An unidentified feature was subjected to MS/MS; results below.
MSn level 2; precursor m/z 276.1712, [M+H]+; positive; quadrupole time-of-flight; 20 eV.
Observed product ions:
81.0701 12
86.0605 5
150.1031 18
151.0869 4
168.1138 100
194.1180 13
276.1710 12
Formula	C15H21N3O2
Smiles	Cn1cc(C2OCCC2NC(=O)C2CC=CCC2)cn1
